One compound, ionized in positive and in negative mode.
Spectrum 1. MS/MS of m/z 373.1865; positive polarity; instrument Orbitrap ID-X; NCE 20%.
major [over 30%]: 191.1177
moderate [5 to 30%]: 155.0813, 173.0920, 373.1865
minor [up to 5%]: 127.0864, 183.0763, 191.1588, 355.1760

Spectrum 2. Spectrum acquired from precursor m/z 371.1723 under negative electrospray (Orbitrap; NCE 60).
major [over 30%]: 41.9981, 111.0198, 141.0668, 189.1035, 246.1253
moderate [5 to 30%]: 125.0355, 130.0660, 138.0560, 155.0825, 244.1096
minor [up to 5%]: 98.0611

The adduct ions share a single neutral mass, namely 372.1792 from 373.1865 as [M+H]+, 372.1796 from 371.1723 as [M-H]-.
What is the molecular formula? C19H24N4O4. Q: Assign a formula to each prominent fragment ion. from the [M+H]+ precursor, 355.1760 C19H23N4O3+; 191.1177 C11H15N2O+; 183.0763 C8H11N2O3+; 155.0813 C7H11N2O2+. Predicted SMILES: CCC1(C)NC(=O)N(CC(=O)Nc2ccc3c(c2)CCCN3C(C)=O)C1=O.
